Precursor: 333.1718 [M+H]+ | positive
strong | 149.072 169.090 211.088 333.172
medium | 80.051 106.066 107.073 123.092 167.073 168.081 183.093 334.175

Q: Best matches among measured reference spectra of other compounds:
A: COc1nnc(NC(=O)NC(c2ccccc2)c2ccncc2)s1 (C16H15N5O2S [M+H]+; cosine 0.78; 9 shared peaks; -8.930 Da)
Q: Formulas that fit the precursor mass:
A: C9H25FN6O4S (+1.0 ppm), C20H20N4O (+2.4 ppm), C12H27ClF2N4S (+9.7 ppm); 42 CHNOPSFCl formulas within 10 ppm
Q: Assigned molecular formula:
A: C20H20N4O
Q: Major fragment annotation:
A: 211.088 C13H11N2O+; 183.093 C12H11N2+; 169.090 C12H11N+; 167.073 C12H9N+; 149.072 C8H9N2O+
Q: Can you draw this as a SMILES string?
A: Cc1ccc(CNC(=O)NC(c2ccccc2)c2ccncc2)cn1
Q: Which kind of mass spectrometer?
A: Bruker timsTOF Pro 2
Q: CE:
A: 20/40/60 eV combined
Q: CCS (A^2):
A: 178.5
